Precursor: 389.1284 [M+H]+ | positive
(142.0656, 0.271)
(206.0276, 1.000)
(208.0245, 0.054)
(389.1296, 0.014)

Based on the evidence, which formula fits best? C18H20N4O4S
double_bond_equivalents: 11
Best-matching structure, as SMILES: c1ccc(CS(=O)(=O)N2CCOC(c3nnc(CC)o3)C2)c2ncccc12
MS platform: Bruker timsTOF Pro 2
Energy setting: 20 eV
CCS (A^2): 183.6
